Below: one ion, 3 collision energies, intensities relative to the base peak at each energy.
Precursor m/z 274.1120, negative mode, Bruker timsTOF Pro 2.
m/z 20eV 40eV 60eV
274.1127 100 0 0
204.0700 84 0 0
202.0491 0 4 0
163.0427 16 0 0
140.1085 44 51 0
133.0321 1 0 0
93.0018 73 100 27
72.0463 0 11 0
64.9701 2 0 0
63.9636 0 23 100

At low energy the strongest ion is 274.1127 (C12H20NO4S-), but at high energy 63.9636 (O2S-) outgrows it.
Adduct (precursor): [M-H]-
For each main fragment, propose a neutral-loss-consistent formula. 204.0700 C8H14NO3S-, 163.0427 C6H11O3S-, 140.1085 C8H14NO-, 93.0018 C2H5O2S-, 72.0463 C3H6NO-, 63.9636 O2S-
What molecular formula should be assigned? C12H21NO4S
Structure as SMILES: CC(C(=O)NC1CCCC1)S(=O)(=O)C1CCOC1
